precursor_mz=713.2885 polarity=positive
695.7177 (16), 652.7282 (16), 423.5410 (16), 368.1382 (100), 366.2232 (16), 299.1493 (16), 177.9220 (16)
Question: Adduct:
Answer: [2M+Na]+
Question: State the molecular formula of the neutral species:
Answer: C18H23N3O2S
Question: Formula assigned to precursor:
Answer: C36H46N6NaO4S2+
Question: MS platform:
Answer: Bruker timsTOF Pro 2
Question: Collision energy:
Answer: 60 eV
Question: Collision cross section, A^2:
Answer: 251.6
